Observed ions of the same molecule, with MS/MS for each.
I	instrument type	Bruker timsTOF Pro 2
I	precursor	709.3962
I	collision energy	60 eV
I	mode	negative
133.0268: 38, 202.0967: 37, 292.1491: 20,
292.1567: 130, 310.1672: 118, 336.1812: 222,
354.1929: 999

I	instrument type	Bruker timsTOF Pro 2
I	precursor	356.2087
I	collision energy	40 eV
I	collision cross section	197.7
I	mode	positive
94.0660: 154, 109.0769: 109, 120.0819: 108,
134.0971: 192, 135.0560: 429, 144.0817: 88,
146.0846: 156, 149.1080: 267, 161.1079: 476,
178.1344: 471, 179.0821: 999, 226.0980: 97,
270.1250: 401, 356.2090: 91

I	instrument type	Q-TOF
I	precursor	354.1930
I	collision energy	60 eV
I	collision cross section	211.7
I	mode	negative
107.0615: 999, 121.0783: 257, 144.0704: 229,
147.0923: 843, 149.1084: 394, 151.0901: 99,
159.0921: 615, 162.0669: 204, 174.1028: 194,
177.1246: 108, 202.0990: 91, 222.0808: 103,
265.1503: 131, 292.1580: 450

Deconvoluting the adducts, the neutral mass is 355.2017 from 709.3962 as [2M-H]-, 355.2014 from 356.2087 as [M+H]+, 355.2003 from 354.1930 as [M-H]-.
Formula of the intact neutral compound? C19H25N5O2. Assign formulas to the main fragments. from the [2M-H]- precursor, 354.1929 C19H24N5O2-; 336.1812 C19H22N5O-; 310.1672 C17H20N5O-; 292.1567 C17H18N5-; 202.0967 C11H12N3O-. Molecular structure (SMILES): O=C(c1n[nH]c2c1CC(C)OC2C)N1CCc2nc(C(C)C)ncc2C1.
